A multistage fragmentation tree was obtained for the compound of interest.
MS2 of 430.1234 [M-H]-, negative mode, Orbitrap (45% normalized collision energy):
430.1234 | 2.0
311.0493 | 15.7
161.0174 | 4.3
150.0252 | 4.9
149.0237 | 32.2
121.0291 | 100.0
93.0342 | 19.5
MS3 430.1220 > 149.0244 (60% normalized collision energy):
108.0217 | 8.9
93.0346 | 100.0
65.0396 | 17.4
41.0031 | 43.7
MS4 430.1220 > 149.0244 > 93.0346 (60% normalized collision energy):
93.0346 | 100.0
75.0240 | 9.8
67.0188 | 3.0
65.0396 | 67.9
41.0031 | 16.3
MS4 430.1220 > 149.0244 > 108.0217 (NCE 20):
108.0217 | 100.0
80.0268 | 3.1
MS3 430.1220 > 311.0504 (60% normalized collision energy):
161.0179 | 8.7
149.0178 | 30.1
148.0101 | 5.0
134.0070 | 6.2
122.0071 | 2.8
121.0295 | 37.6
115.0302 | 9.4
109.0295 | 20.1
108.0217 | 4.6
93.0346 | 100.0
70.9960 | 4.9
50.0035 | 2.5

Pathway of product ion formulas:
C24H20N3O3S- -(C16H15N3S)-> C8H5O3- -(C2O2)-> C6H5O-
C24H20N3O3S- -(C16H15N3S)-> C8H5O3- -(C2HO)-> C6H4O2-
- Composition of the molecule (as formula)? C24H21N3O3S
- SMILES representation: N#Cc1c(NC(=O)C2COc3ccccc3O2)sc2c1CCN(Cc1ccccc1)C2
